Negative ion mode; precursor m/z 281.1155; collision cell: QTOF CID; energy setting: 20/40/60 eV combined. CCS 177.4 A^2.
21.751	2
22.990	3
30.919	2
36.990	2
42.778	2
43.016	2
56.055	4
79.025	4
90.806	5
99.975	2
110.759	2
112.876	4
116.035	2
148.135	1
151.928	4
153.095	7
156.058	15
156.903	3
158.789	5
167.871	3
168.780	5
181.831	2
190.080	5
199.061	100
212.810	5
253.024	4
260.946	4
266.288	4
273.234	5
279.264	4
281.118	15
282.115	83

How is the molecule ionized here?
[M-H]-
Formulas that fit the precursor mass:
C14H14N6O (-0.5 ppm), C16H17F3O (-1.3 ppm), C12H24FO2PS (+3.2 ppm), C16H23ClS (+6.7 ppm); 25 CHNOPSFCl formulas within 10 ppm
What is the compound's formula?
C14H14N6O
Major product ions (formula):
199.061 C10H7N4O-; 156.058 C9H6N3-
Elucidated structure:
Cc1nc(-c2cccc(NC(=O)c3cnn(C)c3)c2)n[nH]1
